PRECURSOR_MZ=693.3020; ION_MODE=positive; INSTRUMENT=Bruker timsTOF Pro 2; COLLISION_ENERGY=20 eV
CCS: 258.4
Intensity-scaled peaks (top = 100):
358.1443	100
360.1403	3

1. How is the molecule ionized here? [2M+Na]+
2. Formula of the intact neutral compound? C18H25NO3S
3. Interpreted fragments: 358.1443 C18H25NNaO3S+
4. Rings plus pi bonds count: 7
